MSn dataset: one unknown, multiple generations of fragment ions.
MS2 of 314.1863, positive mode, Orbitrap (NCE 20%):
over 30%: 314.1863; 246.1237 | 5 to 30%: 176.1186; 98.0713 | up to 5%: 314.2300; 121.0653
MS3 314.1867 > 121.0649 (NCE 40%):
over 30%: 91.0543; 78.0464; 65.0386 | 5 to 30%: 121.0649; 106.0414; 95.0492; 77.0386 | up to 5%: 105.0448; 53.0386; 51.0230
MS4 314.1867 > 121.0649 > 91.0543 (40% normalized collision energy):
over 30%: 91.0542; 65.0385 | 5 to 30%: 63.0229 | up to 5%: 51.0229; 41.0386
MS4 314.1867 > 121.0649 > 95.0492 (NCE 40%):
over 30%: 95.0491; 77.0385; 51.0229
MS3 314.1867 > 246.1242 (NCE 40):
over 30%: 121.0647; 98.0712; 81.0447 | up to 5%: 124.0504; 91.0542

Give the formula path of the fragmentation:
C18H24N3O2+ -(C10H15N3O)-> C8H9O+ -(CH2O)-> C7H7+
C18H24N3O2+ -(C10H15N3O)-> C8H9O+ -(C2H2)-> C6H7O+
C18H24N3O2+ -(C5H8)-> C13H16N3O2+
ADDUCT: [M+H]+
FORMULA: C18H23N3O2
SMILES: COc1cccc(CC(=O)Nc2cnn(C3CCCC3)c2C)c1
